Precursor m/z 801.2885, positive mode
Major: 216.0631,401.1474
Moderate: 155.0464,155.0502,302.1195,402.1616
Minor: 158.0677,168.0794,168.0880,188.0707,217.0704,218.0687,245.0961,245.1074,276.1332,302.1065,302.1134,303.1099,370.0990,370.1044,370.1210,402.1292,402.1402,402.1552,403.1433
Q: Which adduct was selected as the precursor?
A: [2M+H]+
Q: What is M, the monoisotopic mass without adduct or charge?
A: 400.1399
Q: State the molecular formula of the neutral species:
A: C22H19F3N2O2
Q: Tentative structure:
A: c1cc(CN(C)C(=O)c2ccc3ccccc3c2)ccc1C(=O)NCC(F)(F)F
Q: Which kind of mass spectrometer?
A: Bruker timsTOF Pro 2
Q: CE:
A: 60 eV
Q: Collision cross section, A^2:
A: 274.2
